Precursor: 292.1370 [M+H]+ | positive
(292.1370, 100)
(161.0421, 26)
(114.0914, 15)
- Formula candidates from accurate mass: C14H15F2N5 (+0.6 ppm), C9H21N7S2 (-0.9 ppm), C10H20F3NO5 (+1.3 ppm), C16H21NO2S (+1.5 ppm), C11H22ClN5S (+4.4 ppm); 7 CHNOPSFCl formulas within 5 ppm
- Which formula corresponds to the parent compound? C16H21NO2S
- Elucidated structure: C(CCN1CC(O)C1)OCCc1ccc2sccc2c1
- State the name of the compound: Edonerpic
- Which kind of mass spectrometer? Orbitrap ID-X
- CE: NCE 20%
